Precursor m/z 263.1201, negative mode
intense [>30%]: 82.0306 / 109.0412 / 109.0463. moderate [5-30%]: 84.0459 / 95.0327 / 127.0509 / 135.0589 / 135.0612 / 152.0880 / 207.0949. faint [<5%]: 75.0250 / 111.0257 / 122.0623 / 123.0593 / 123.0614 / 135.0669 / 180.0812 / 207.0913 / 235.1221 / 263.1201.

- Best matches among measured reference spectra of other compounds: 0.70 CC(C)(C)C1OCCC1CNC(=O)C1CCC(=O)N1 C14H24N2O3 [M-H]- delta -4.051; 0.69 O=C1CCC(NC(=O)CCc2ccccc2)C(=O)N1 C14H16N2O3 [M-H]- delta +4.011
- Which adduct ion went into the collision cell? [M-H]-
- What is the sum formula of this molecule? C14H17FN2O2
- Give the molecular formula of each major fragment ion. 207.0949 C11H12FN2O-, 152.0880 C9H11FN-, 127.0509 C5H7N2O2-, 109.0463 C7H6F-, 109.0412 C5H5N2O-
- Give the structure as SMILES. O=C1CCC(C(=O)NCCCc2cccc(F)c2)N1
- Instrument: Bruker timsTOF Pro 2
- Collision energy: 40 eV
- CCS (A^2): 165.5
